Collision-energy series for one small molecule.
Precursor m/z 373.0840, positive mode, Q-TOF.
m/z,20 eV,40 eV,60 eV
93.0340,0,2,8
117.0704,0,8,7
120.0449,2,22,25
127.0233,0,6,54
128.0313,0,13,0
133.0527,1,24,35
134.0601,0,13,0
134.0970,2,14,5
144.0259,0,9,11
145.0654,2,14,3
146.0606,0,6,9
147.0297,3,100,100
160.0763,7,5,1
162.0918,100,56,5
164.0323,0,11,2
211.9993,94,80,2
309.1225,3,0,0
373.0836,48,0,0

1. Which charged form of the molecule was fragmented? [M+H]+
2. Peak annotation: 211.9993 C6H5F3NO2S+; 162.0918 C10H12NO+; 134.0970 C9H12N+; 134.0601 C8H8NO+; 133.0527 C8H7NO+; 120.0449 C7H6NO+
3. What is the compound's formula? C16H15F3N2O3S
4. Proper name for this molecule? 2-ethyl-4-{[6-(trifluoromethyl)pyridin-3-yl]sulfonyl}-3,4-dihydro-2H-1,4-benzoxazine
5. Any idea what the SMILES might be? CCC1CN(S(=O)(=O)c2ccc(C(F)(F)F)nc2)c2ccccc2O1
